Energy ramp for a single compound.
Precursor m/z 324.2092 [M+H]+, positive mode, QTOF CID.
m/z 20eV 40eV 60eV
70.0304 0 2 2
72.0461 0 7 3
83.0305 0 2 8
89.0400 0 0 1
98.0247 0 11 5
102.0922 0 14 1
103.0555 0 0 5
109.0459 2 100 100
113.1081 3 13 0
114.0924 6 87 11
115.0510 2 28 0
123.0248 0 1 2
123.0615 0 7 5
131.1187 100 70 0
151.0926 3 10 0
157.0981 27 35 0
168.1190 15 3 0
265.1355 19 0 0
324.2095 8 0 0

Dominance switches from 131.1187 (C6H15N2O+) to 109.0459 (C7H6F+) across the collision energy range.
FRAGMENTS: 265.1355 C14H18FN2O2+; 168.1190 C10H15FN+; 157.0981 C7H13N2O2+; 131.1187 C6H15N2O+; 115.0510 C4H7N2O2+; 114.0924 C6H12NO+; 113.1081 C6H13N2+; 109.0459 C7H6F+
FORMULA: C17H26FN3O2
SMILES: CC(C)NC(=O)CCNC(=O)NCC(C)(C)c1ccccc1F
